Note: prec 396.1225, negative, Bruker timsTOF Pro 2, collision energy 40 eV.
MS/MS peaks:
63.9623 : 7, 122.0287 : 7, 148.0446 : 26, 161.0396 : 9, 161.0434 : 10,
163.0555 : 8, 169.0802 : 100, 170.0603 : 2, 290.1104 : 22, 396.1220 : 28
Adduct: [M-H]-
Neutral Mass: 397.1294
Precursor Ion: C18H23FN3O2S2-
Fragments: 169.0802 C8H13N2S-, 148.0446 C5H10NO2S-, 122.0287 C3H8NO2S-, 63.9623 O2S-
Formula: C18H24FN3O2S2
Rdbe: 8
Groups: tertiary amine; sulfonamide; benzene ring; piperidine; thiazole; aryl fluoride
Name: N-(1-{[2-(4-fluorophenyl)-1,3-thiazol-4-yl]methyl}piperidin-4-yl)propane-1-sulfonamide
Smiles: CCCS(=O)(=O)NC1CCN(Cc2csc(-c3ccc(F)cc3)n2)CC1
